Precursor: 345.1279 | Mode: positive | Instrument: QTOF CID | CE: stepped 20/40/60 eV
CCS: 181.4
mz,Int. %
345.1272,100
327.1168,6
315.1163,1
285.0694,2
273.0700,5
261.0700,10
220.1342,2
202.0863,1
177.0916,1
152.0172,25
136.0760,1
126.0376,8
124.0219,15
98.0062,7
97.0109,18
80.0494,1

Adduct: [M+H]+
Neutral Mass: 344.1195
Fragments: 327.1168 C18H19N2O2S+, 273.0700 C14H13N2O2S+, 261.0700 C13H13N2O2S+, 152.0172 C7H6NOS+, 126.0376 C6H8NS+, 124.0219 C6H6NS+, 98.0062 C4H4NS+
Formula: C18H20N2O3S
Smiles: O=C(Nc1ccc(OCC2CCOC2)cc1)c1scnc1C1CC1
